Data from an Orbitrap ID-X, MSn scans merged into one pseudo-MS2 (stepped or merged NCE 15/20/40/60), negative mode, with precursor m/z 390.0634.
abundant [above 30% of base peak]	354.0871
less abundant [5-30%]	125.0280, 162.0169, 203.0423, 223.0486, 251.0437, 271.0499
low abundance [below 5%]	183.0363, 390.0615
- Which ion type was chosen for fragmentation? [M+Cl]-
- Which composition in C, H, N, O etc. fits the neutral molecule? C16H13F4N3O2
- Can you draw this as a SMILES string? FC(F)(F)c1ccc(Oc2ccc(NC(=O)C3(N)CC3)cc2F)nc1
